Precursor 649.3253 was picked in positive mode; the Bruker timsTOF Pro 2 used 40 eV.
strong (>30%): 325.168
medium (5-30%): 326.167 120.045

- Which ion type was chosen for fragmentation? [2M+H]+
- Neutral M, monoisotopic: 324.1586
- What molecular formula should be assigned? C18H20N4O2
- What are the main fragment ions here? 120.045 C7H6NO+
- Groups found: amide; lactam; pyridine
- Candidate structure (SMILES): Cc1ncccc1C(=O)NCC1CC(=O)N(C)C1c1cccnc1
